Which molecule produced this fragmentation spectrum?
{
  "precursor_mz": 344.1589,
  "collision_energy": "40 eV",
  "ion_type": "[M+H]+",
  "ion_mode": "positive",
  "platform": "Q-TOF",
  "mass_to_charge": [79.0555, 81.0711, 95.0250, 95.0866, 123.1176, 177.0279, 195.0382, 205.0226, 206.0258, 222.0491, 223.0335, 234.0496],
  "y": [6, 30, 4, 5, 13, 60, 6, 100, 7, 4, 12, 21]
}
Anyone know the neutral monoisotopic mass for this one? 343.1508
What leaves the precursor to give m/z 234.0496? C8H14
What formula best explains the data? C16H20F3N3O2
Note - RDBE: 7
functional_groups: amide; trifluoromethyl
Elucidated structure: CC(C)C1N(C(=O)c2ccc(OCC(F)(F)F)nn2)CC12CCC2
